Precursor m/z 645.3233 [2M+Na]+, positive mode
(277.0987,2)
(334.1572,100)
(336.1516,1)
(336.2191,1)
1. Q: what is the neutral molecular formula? C15H25N3O2S
2. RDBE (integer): 5
3. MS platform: Bruker timsTOF Pro 2
4. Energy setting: 40 eV
5. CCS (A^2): 247.8
